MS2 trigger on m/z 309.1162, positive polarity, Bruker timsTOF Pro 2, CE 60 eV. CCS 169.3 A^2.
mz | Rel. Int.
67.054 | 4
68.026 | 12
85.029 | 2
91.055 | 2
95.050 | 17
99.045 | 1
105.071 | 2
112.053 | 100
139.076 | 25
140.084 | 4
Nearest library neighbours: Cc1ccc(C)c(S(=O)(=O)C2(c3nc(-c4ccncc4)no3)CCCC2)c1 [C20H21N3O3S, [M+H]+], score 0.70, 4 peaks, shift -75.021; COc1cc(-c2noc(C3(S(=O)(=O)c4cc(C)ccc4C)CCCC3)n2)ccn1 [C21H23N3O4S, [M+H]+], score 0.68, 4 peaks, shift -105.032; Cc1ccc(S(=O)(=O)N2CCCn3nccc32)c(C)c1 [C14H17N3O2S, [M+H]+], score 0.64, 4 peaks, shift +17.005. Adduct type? [M+H-H2O]+. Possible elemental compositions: C13H23FO6S (-1.4 ppm), C11H21Cl2FN6 (+1.9 ppm), C16H22O5S (+2.1 ppm), C9H16F6N4O2 (+5.3 ppm), C9H19FN6O4S (+6.9 ppm); 54 CHNOPSFCl formulas within 10 ppm. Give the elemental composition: C16H22O5S. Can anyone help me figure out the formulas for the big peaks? 140.084 C8H12O2+, 139.076 C8H11O2+, 112.053 C6H8O2+, 95.050 C6H7O+, 68.026 C4H4O+, 67.054 C5H7+. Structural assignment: Cc1ccc(S(=O)(=O)C2(C(=O)OCCO)CCCC2)cc1C. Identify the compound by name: 2-hydroxyethyl 1-(3,4-dimethylbenzenesulfonyl)cyclopentane-1-carboxylate.
